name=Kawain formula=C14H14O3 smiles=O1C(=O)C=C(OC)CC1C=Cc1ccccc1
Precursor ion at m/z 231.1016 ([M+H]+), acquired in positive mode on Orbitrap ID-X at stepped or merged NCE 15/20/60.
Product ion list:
55.018; 10 "C3H3O+" / 68.997; 9 "C3HO2+"
91.054; 26 "C7H7+" / 95.049; 11 "C6H7O+"
115.054; 100 "C9H7+" / 128.062; 39 "C10H8+"
129.070; 18 "C10H9+" / 141.070; 7 "C11H9+"
145.065; 11 "C10H9O+" / 152.062; 74 "C12H8+"
153.070; 36 "C12H9+" / 155.085; 32 "C12H11+"
157.065; 7 "C11H9O+" / 169.065; 16 "C12H9O+"
171.080; 13 "C12H11O+" / 181.065; 32 "C13H9O+"
185.096; 66 "C13H13O+" / 199.075; 21 "C13H11O2+"
213.091; 22 "C14H13O2+" / 231.101; 11 "C14H15O3+"
